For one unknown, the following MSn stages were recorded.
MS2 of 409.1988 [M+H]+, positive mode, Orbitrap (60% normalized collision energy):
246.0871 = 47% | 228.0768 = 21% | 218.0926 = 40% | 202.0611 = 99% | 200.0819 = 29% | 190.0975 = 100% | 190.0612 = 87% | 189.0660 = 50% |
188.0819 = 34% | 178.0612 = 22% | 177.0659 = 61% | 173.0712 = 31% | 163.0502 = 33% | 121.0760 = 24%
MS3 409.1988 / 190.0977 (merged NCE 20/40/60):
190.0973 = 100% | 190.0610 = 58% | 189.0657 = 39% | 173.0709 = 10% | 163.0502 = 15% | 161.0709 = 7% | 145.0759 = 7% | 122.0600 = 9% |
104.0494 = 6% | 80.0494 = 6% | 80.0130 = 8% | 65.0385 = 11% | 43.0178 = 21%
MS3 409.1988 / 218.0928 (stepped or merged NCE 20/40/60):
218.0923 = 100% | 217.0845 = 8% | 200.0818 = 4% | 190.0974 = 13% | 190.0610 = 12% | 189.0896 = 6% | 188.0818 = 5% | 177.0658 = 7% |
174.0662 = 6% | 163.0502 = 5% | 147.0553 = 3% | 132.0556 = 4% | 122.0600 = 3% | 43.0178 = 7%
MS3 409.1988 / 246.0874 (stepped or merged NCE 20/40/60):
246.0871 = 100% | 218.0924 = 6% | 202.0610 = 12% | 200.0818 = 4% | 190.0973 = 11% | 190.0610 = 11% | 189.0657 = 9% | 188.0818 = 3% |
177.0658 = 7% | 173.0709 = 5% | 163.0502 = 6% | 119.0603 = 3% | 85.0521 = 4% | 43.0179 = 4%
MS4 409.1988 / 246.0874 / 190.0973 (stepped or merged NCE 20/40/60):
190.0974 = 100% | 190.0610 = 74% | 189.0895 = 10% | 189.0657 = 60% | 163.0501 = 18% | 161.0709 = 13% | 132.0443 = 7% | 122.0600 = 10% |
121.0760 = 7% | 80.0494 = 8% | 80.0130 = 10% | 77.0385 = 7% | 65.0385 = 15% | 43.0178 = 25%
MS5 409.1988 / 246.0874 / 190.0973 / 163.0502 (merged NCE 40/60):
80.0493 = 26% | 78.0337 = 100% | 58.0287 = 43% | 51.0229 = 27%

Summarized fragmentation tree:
C21H25N6O3+, minus C11H13N3O2 gives C10H12N3O+
C21H25N6O3+, minus C10H13N3O gives C11H12N3O2+
C21H25N6O3+, minus C9H13N3 gives C12H12N3O3+, minus C2O2 gives C10H12N3O+
FORMULA: C21H24N6O3
CLASS: Diazinanes / Piperazines
SMILES: Cc1oc2ncnc(N3CCOCC3)c2c1C(=O)N1CCN(c2ccccn2)CC1
NAME: 4-{6-METHYL-5-[4-(PYRIDIN-2-YL)PIPERAZINE-1-CARBONYL]FURO[2,3-D]PYRIMIDIN-4-YL}MORPHOLINE
